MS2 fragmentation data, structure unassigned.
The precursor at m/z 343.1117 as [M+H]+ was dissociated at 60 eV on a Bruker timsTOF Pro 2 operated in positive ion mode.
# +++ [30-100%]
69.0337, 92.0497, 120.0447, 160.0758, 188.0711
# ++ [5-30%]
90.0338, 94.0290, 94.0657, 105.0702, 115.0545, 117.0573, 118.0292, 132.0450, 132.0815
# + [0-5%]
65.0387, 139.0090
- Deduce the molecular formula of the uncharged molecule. C18H18N2O3S
- SMILES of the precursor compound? CS(=O)c1ccc(NC(=O)c2cccc(NC(=O)C3CC3)c2)cc1
